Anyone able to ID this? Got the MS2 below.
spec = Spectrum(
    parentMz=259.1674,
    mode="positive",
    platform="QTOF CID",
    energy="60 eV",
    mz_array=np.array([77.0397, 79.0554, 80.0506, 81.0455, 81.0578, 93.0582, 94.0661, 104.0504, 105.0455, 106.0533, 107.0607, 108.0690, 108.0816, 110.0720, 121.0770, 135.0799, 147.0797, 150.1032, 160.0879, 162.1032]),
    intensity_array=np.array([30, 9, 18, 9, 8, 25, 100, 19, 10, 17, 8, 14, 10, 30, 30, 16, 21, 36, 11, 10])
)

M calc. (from [M+H]+): 259.1674 - 1.0073 = 258.1601 Da
9 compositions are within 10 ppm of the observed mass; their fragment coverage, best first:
C13H18N6 +3.2 ppm, 100%
C10H19FN6O -1.2 ppm, 88%
C10H22N6S -9.8 ppm, 83%
We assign C13H18N6, which fits the MS/MS peaks best (+3.2 ppm; RDBE = 8).
How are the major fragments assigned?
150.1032 C8H12N3+, loss of C5H7N3
147.0797 C8H9N3+, loss of C5H10N3
135.0799 C7H9N3+, loss of C6H10N3
121.0770 C7H9N2+, loss of C6H10N4
110.0720 C5H8N3+, loss of C8H11N3
106.0533 C6H6N2+, loss of C7H13N4
104.0504 C7H6N+, loss of C6H13N5
Cleavage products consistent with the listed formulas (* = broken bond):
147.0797 *c1cc(C)nc(N2CC(*)C2)n1
135.0799 *N(*)c1nc(C)cc(CC)n1
121.0770 *c1nc(C)cc(CC)n1
Result: 4-ethyl-6-methyl-2-[3-(5-methyl-1H-1,2,4-triazol-3-yl)azetidin-1-yl]pyrimidine | C13H18N6 | C1C(c2n[nH]c(C)n2)CN1c1nc(C)cc(CC)n1
